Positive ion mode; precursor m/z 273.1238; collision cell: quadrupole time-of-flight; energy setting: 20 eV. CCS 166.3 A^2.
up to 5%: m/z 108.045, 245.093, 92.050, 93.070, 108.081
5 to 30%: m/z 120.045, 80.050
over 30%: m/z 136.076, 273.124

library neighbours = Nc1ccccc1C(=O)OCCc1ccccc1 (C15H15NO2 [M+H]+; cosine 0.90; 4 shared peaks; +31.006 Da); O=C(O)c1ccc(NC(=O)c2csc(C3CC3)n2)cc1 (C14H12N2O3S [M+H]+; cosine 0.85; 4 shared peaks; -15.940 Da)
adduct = [M+H]+
formula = C15H16N2O3
fragments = 245.093 C13H13N2O3+; 136.076 C8H10NO+; 120.045 C7H6NO+; 108.045 C6H6NO+; 80.050 C5H6N+
neutral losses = C2H4 (ethylene) to 245.093
smiles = CCOc1cccc(COC(=O)c2cncc(C)c2)n1
